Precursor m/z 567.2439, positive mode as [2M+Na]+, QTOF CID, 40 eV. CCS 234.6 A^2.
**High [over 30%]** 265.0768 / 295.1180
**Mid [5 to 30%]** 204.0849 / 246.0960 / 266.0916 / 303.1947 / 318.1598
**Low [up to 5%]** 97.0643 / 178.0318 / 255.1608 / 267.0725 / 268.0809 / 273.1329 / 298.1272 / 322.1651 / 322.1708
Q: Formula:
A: C14H16N4O2
Q: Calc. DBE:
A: 9
Q: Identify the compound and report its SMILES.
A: Cn1cc(NC(=O)NC2CCc3c(O)cccc32)cn1
